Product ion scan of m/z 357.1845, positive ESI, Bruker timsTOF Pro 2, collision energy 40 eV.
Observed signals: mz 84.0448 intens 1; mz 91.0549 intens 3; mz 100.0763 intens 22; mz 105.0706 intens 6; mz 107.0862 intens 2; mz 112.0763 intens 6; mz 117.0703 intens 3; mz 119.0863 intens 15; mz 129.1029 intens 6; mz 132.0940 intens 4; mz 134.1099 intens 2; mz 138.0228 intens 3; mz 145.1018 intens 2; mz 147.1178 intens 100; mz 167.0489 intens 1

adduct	[M+H]+
fragments	147.1178 C11H15+, 138.0228 C3H8NO3S+, 132.0940 C10H12+, 129.1029 C6H13N2O+, 112.0763 C6H10NO+, 100.0763 C5H10NO+
formula	C17H28N2O4S
rdbe	5
smiles	Cc1c(C)c(C)c(S(=O)(=O)NCCC(=O)NCCCO)c(C)c1C
